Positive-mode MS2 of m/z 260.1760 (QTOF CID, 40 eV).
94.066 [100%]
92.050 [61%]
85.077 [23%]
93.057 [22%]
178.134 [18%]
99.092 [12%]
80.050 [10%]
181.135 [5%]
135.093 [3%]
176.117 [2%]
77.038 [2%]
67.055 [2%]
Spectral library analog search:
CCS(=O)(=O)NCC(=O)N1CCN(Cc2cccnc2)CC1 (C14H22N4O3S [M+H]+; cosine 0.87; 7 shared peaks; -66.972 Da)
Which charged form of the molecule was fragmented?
[M+H]+
Monoisotopic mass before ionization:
259.1685
Based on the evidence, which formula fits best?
C15H21N3O
Best-matching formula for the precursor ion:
C15H22N3O+
Annotate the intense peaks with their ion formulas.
178.134 C10H16N3+, 94.066 C6H8N+, 93.057 C6H7N+, 92.050 C6H6N+, 85.077 C4H9N2+
Degrees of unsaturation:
7
Substructure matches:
amide; tertiary amine; pyridine; piperazine
Resolved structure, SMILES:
C1CN(C(=O)C2CCC2)CCN1Cc1cccnc1
Identified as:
1-cyclobutanecarbonyl-4-[(pyridin-3-yl)methyl]piperazine
